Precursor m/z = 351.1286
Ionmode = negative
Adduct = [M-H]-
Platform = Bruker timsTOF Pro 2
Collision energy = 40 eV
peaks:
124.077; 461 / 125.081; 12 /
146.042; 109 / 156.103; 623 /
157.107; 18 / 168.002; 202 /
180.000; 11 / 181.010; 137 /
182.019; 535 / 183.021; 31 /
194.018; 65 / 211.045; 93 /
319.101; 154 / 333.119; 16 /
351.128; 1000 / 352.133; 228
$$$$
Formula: C18H22ClFN2O2
Smiles: COC1CCCC(C(=O)NCCc2c[nH]c3cc(F)c(Cl)cc23)C1
